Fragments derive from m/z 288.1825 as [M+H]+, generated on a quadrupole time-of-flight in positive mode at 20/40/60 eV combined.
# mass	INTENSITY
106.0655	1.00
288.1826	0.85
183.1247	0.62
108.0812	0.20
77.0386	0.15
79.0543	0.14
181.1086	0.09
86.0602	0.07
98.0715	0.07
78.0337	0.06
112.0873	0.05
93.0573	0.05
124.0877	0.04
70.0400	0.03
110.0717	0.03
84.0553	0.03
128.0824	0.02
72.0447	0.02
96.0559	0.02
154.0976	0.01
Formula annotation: C15H21N5O. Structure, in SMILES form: CCn1cnnc1C1CN(Cc2cccnc2C)CCO1.
